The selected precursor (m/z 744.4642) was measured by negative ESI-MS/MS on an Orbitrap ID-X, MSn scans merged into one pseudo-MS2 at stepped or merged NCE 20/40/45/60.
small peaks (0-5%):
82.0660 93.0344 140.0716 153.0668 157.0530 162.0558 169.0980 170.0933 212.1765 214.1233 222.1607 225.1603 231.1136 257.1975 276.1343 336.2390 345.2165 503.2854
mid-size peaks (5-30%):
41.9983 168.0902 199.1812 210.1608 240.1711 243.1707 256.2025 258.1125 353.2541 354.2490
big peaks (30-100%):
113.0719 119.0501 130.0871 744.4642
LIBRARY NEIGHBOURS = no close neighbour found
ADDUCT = [M-H]-
NEUTRAL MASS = 745.4738
FORMULA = C38H63N7O8
CLASS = Carboxylic acids and derivatives / Amino acids, peptides, and analogues
GROUPS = carboxylic acid, amide, phenol, primary amine, benzene ring, pyrrolidine
SMILES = CCC(C)C(NC(=O)C(Cc1ccc(O)cc1)NC(=O)C1CCCN1C(=O)C(NC(=O)C(N)CCCCN)C(C)CC)C(=O)NC(CC(C)C)C(=O)O
NAME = Neuromedin N
